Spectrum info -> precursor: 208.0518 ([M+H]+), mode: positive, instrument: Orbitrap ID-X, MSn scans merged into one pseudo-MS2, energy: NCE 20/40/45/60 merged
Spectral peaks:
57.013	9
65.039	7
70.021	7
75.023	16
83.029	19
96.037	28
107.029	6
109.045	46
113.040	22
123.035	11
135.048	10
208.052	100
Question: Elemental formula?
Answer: C9H6FN3O2
Question: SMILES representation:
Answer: O=C(O)c1cnnn1-c1cccc(F)c1
Question: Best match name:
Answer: 1-(3-fluorophenyl)-1H-1,2,3-triazole-5-carboxylic acid
